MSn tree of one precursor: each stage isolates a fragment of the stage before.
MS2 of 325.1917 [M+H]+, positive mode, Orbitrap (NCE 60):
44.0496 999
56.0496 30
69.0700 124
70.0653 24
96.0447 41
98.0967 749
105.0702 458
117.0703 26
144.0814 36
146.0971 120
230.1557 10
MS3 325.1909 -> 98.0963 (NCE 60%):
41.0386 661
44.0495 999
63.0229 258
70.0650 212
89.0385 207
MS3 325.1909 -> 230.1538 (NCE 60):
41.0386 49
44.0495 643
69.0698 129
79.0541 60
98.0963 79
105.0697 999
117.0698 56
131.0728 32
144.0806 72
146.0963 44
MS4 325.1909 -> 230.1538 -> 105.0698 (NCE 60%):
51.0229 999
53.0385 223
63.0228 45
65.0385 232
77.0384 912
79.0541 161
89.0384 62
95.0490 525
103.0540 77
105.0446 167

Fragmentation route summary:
C20H25N2O2+ -(C14H13NO2)-> C6H12N+
C20H25N2O2+ -(C5H5NO)-> C15H20NO+ -(C7H11NO)-> C8H9+
Neutral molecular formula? C20H24N2O2. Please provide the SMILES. Cc1cccc(CC(=O)N2CCCC(COc3ccncc3)C2)c1.
